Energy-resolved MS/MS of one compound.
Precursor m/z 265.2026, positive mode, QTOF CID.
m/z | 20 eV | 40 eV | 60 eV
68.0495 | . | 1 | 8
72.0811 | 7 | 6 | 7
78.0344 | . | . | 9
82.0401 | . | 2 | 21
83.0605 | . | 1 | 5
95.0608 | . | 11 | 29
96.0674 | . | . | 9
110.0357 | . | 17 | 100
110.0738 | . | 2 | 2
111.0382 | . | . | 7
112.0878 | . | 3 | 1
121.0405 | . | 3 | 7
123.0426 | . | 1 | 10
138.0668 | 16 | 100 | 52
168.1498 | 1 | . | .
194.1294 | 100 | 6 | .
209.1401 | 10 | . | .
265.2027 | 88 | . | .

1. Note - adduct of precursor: [M+H]+
2. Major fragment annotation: 209.1401 C10H17N4O+; 194.1294 C10H16N3O+; 138.0668 C6H8N3O+; 95.0608 C5H7N2+
3. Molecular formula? C14H24N4O
4. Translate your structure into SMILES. C=C(C)CNC(=O)Nc1cnn(CC(C)C)c1CC
